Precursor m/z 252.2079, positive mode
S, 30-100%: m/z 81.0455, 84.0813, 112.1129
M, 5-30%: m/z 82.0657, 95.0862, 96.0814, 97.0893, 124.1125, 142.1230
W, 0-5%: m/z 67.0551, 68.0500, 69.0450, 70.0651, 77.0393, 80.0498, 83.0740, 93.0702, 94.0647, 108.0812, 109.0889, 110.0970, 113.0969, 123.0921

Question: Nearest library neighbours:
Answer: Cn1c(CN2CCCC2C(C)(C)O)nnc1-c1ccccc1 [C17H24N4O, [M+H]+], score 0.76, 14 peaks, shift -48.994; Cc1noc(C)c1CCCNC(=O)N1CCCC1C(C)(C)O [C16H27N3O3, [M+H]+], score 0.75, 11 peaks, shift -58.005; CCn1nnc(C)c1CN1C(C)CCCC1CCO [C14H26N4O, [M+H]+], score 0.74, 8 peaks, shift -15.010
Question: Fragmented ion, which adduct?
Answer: [M+H]+
Question: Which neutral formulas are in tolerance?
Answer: C11H26FN3O2 (-1.1 ppm), C14H25N3O (+3.4 ppm), C7H22FN9 (+9.6 ppm)
Question: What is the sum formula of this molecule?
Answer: C14H25N3O
Question: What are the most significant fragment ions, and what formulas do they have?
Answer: 142.1230 C8H16NO+, 112.1129 C7H14N+, 97.0893 C6H11N+, 96.0814 C6H10N+, 95.0862 C7H11+, 84.0813 C5H10N+, 82.0657 C5H8N+, 81.0455 C4H5N2+
Question: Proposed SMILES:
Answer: CC(C)n1ccnc1CN1CCCC1C(C)(C)O
Question: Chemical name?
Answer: 2-(1-{[1-(propan-2-yl)-1H-imidazol-2-yl]methyl}pyrrolidin-2-yl)propan-2-ol
Question: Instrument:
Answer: Bruker timsTOF Pro 2
Question: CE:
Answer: 60 eV
